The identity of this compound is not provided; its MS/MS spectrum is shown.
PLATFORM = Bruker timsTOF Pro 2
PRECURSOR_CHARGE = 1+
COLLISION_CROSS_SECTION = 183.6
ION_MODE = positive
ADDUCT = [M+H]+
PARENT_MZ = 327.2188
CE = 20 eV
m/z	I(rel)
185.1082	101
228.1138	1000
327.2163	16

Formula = C19H26N4O
Groups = urea, benzene ring, imidazole
Smiles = C(Cc1nccn1C)(NC(=O)N(C)CC1CCC1)c1ccccc1
Name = 3-(cyclobutylmethyl)-3-methyl-1-[2-(1-methyl-1H-imidazol-2-yl)-1-phenylethyl]urea
